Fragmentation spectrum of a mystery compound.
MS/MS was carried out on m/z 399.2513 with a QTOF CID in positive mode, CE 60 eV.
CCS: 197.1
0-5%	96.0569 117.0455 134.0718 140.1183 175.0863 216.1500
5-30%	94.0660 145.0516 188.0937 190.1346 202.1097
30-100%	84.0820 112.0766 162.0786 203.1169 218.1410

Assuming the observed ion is [M+H]+, M is 399.2513 - 1.0073 = 398.2440 Da.
Candidates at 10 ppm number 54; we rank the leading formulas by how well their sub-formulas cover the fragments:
C18H31FN6O3 -0.4 ppm, 100%
C21H30N6O2 +2.5 ppm, 100%
C12H32FN10O2P +2.2 ppm, 99%
C16H30F4N6O +5.8 ppm, 98%
Parsimony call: C21H30N6O2 (+2.5 ppm, RDBE 10) beats C18H31FN6O3, which covers the fragments equally but needs more heteroatom kinds.
Assign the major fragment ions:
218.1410 C11H16N5+, loss of C10H15NO2
203.1169 C12H15N2O+, loss of C9H16N4O
202.1097 C10H12N5+, loss of C11H19NO2
188.0937 C9H10N5+, loss of C12H21NO2
162.0786 C7H8N5+, loss of C14H23NO2
145.0516 C7H5N4+, loss of C14H26N2O2
112.0766 C6H10NO+, loss of C15H21N5O
94.0660 C6H8N+, loss of C15H23N5O2
84.0820 C5H10N+, loss of C16H21N5O2; tetrahydropyridinium (piperidine type)
Explained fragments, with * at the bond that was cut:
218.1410 *Nc1cc(C(C)(C)C)nn1-c1ncccn1
162.0786 *Nc1cc(*)nn1-c1ncccn1
145.0516 *c1cc(*)n(-c2ncccn2)n1
84.0820 *C1CCN(*)CC1
The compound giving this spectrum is N-[3-tert-butyl-1-(pyrimidin-2-yl)-1H-pyrazol-5-yl]-1-(2-methylpropanoyl)piperidine-4-carboxamide, C21H30N6O2, SMILES CC(C)C(=O)N1CCC(C(=O)Nc2cc(C(C)(C)C)nn2-c2ncccn2)CC1.
